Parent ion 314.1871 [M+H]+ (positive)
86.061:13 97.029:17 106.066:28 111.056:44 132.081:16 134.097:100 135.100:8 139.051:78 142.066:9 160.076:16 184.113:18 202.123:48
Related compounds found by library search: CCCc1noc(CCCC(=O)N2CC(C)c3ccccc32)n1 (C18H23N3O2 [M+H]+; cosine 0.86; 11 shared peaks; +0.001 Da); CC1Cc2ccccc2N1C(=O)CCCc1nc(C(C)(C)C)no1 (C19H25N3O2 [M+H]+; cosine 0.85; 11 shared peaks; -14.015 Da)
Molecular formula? C18H23N3O2
Structure, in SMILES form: CC(C)c1noc(CCCC(=O)N2c3ccccc3CC2C)n1
Which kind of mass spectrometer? Bruker timsTOF Pro 2
Collision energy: 40 eV
Collision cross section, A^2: 175.7
